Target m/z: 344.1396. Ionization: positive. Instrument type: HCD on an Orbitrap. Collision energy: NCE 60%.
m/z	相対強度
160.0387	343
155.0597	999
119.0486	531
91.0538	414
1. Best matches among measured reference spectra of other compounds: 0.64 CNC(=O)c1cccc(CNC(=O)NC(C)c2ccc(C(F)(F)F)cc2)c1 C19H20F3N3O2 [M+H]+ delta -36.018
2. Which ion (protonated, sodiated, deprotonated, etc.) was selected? [M+H]+
3. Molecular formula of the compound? C21H17N3O2
4. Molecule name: 3-(4-(1,3-dioxoisoindolin-2-yl)butyl)-1H-indole-5-carbonitrile
5. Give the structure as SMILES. N#Cc1ccc2[nH]cc(CCCCN3C(=O)c4ccccc4C3=O)c2c1
